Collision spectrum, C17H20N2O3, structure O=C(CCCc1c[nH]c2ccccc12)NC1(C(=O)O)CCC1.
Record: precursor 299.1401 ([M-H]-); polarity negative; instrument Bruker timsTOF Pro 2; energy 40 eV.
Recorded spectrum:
strong (>30%): 114.056 [C5H8NO2-]
medium (5-30%): 86.024 [C3H4NO2-] 96.045 [C5H6NO-] 116.050 [C8H6N-] 128.051 [C9H6N-] 142.066 [C10H8N-] 156.082 [C11H10N-] 184.077 [C12H10NO-] 227.119 [C14H15N2O-] 255.150 [C16H19N2O-]
weak (<5%): 98.060 [C5H8NO-]
Collision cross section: 171.5
